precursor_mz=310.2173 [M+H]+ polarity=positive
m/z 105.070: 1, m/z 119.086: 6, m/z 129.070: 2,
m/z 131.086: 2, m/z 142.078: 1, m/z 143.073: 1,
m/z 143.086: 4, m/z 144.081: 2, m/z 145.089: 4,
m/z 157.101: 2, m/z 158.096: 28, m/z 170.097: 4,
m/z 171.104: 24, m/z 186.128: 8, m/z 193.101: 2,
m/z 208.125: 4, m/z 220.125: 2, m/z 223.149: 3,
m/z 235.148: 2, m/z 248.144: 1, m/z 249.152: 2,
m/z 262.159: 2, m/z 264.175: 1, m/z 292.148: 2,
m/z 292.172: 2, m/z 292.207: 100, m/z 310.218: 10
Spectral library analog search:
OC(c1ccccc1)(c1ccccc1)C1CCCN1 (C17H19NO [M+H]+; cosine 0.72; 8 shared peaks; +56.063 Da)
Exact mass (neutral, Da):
309.2093
Composition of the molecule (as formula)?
C21H27NO
Which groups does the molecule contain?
alcohol, secondary amine, benzene ring, pyrrolidine
Q: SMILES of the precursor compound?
Cc1cc(C)cc(C(O)(c2cc(C)cc(C)c2)C2CCCN2)c1
MS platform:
Orbitrap ID-X
CE:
NCE 15/20/30/60 merged
